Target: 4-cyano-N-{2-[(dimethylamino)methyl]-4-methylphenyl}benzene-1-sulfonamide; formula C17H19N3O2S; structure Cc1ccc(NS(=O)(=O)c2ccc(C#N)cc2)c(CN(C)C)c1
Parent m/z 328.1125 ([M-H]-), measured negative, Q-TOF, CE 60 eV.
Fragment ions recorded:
Intense (over 30%): [102.035 [C7H4N-] / 118.030 / 133.012 / 134.015 / 219.092]
Moderate (5 to 30%): [135.007 / 217.077 / 218.084]
Faint (up to 5%): [204.073 / 206.081]
CCS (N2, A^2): 178.9
